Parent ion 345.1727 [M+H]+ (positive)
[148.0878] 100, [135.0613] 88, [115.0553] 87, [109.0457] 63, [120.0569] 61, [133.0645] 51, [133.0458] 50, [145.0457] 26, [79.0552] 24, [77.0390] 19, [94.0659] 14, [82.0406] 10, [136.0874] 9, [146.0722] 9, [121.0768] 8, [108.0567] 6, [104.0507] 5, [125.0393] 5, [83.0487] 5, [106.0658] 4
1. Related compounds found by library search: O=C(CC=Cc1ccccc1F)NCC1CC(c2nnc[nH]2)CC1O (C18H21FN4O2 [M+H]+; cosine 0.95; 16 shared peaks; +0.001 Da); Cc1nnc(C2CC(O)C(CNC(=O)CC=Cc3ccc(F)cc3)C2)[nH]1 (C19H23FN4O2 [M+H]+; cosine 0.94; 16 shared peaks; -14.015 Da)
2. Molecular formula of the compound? C18H21FN4O2
3. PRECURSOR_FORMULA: C18H22FN4O2+
4. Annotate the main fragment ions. 135.0613 C9H8F+; 133.0458 C9H6F+; 109.0457 C7H6F+
5. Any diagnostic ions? 109.0457 = fluorobenzyl; 77.0390 = phenyl
6. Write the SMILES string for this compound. O=C(CC=Cc1ccc(F)cc1)NCC1CC(c2nnc[nH]2)CC1O
7. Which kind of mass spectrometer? Bruker timsTOF Pro 2
8. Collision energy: 60 eV
9. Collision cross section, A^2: 190.2
